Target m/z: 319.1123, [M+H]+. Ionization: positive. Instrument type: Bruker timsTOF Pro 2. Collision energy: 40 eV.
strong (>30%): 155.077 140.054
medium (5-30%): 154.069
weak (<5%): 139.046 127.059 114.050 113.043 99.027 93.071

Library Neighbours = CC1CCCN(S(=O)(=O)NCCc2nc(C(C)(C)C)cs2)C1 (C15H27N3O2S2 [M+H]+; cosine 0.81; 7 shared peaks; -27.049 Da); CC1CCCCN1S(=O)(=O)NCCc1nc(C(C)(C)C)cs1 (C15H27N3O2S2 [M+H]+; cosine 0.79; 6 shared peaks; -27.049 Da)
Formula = C16H18N2O3S
Groups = lactam; benzene ring; thiazole
Smiles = CC(C)(C)c1csc(COc2cccc3c2NC(=O)CO3)n1
